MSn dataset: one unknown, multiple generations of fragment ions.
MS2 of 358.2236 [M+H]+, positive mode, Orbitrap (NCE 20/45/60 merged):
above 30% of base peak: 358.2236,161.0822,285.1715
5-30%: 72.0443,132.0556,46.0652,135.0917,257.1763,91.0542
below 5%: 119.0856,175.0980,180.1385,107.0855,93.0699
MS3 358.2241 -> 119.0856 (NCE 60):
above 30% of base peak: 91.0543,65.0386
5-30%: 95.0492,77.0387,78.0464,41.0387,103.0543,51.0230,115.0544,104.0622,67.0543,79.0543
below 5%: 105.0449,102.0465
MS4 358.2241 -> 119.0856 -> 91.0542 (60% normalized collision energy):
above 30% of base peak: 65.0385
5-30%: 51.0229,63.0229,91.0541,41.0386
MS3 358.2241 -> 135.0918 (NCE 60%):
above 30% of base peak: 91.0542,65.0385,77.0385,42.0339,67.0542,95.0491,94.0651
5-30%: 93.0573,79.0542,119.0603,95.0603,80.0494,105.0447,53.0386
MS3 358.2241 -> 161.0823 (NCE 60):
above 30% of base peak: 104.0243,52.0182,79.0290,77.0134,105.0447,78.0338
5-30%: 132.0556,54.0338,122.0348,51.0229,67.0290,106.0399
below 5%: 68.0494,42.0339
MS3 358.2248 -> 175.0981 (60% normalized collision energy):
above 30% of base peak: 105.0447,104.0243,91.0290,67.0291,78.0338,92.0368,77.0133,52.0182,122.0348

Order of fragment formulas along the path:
C19H28N5O2+ -(C10H17N5O2)-> C9H11+ -(C2H4)-> C7H7+
C19H28N5O2+ -(C11H19NO2)-> C8H9N4+
C19H28N5O2+ -(C10H17NO2)-> C9H11N4+
1. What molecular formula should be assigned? C19H27N5O2
2. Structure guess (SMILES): CCc1nc(C#N)cc(N2CCC(C3CCC(C(=O)N(C)C)O3)CC2)n1
